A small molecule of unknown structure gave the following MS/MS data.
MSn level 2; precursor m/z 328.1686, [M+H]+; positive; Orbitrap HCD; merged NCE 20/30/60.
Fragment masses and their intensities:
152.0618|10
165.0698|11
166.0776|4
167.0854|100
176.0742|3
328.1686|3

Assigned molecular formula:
C23H21NO
Structure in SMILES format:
O=C(NC(c1ccccc1)c1ccccc1)C1CC1c1ccccc1
